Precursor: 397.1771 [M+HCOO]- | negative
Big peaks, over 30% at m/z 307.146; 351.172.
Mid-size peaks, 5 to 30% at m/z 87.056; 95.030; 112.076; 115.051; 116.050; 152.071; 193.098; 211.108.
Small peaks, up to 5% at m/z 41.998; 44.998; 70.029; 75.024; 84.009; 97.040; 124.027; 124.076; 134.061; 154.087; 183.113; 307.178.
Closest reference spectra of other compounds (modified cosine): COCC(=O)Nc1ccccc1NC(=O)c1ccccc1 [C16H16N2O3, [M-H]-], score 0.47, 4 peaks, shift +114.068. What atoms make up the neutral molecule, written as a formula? C18H25FN2O4. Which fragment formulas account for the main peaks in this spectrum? 351.172 C18H24FN2O4-, 193.098 C10H13N2O2-, 152.071 C8H10NO2-, 115.051 C4H7N2O2-, 112.076 C6H10NO-. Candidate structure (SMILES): CC(O)C(NC(=O)C1CCCC1)C(=O)NCC(O)c1ccccc1F. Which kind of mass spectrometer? Orbitrap ID-X. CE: NCE 15/20/60 merged.
